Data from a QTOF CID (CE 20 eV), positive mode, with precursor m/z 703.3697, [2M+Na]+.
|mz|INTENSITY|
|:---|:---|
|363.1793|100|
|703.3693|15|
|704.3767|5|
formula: C19H24N4O2
fragments: 363.1793 C19H24N4NaO2+
